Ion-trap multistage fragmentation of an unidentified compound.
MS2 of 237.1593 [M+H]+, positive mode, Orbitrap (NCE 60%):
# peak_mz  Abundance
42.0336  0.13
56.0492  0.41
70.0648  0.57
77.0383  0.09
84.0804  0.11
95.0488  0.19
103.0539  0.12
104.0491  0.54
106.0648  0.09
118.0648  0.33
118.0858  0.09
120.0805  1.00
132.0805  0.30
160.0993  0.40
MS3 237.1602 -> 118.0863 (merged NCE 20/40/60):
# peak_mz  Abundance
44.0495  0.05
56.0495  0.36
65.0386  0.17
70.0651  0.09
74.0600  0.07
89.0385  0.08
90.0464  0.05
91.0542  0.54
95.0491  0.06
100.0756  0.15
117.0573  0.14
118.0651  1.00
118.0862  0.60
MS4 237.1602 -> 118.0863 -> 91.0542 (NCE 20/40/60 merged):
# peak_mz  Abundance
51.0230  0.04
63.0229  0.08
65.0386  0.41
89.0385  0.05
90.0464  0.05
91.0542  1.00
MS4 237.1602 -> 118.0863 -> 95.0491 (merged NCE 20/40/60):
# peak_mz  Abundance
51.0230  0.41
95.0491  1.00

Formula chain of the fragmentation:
C13H21N2O2+ -(C8H9N)-> C5H12NO2+
1. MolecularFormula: C13H20N2O2
2. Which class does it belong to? Organoheterocyclic compounds > Diazinanes > Piperazines
3. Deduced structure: OCC(O)CN1CCN(c2ccccc2)CC1
